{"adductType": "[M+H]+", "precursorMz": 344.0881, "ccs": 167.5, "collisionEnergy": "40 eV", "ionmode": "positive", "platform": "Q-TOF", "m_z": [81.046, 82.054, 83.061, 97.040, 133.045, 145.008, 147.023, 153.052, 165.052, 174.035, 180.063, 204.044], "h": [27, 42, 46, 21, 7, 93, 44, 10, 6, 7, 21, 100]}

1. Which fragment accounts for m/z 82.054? C4H6N2+
2. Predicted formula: C14H15F2N3O3S
3. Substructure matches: alcohol, sulfonamide, benzene ring, pyrrolidine, pyrazole, aryl fluoride
4. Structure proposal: Cn1nccc1S(=O)(=O)N1CC(O)CC1c1ccc(F)c(F)c1
